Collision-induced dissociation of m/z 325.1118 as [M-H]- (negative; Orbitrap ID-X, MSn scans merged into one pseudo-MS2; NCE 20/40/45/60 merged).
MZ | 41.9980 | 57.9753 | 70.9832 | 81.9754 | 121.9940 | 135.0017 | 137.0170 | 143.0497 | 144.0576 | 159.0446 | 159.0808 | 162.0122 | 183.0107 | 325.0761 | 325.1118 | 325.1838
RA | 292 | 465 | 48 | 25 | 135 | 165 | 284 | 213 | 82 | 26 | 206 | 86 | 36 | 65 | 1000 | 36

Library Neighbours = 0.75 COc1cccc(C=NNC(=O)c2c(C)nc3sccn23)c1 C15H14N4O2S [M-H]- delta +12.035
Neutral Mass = 326.1201
Candidate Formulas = C16H20ClFN2O2 (-2.0 ppm), C13H23FO6S (-2.6 ppm), C17H18N4OS (-3.2 ppm); 28 CHNOPSFCl formulas within 5 ppm
Formula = C17H18N4OS
Fragments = 137.0170 C6H5N2S-, 135.0017 C6H3N2S-, 41.9980 CNO-
Smiles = Cc1nc2sccn2c1C(=O)NN=Cc1ccc(C(C)C)cc1
